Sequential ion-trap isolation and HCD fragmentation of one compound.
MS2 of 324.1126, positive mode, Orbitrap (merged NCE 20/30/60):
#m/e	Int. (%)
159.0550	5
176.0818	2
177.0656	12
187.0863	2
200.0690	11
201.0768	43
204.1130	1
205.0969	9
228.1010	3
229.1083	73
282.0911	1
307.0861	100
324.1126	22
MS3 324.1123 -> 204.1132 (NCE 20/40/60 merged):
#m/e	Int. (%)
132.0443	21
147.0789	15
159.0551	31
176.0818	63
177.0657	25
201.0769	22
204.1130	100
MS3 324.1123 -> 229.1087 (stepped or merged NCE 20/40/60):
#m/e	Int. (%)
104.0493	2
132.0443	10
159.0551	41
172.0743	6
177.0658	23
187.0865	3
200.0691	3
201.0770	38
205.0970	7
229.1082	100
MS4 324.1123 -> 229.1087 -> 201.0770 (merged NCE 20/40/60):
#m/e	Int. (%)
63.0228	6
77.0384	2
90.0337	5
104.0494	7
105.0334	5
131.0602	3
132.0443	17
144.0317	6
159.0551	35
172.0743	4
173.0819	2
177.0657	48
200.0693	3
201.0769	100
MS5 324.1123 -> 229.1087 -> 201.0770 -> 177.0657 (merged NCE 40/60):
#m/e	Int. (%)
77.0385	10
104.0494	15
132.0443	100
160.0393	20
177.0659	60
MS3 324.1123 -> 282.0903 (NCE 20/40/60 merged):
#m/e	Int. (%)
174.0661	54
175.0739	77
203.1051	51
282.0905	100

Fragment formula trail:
C13H18N5O3S+ -(C2H4N2O2S)-> C11H14N3O+
C13H18N5O3S+ -(CH5NO2S)-> C12H13N4O+ -(C2H4)-> C10H9N4O+
C13H18N5O3S+ -(CH2N2)-> C12H16N3O3S+
{"adduct": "[M+H]+", "formula": "C13H17N5O3S", "smiles": "CCOc1ccc2nc(NC(N)=NS(C)(=O)=O)nc(C)c2c1"}
